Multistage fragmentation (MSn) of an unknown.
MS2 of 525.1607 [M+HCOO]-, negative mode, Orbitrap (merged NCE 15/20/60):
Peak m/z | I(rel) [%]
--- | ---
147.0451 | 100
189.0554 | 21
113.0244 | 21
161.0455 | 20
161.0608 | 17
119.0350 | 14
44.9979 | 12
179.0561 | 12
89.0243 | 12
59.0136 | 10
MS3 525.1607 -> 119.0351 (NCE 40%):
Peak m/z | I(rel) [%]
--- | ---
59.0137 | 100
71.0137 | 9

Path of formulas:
C24H29O13- -(C20H22O9)-> C4H7O4-
State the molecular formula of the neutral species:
C23H28O11
Chemotaxonomic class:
Lipids and lipid-like molecules > Fatty Acyls > Fatty acyl glycosides
SMILES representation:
O(C)C(=O)C1=CC(O)C(O)C(OC2OC(CO)C(O)C(O)C2OC(=O)C=Cc2ccccc2)C1
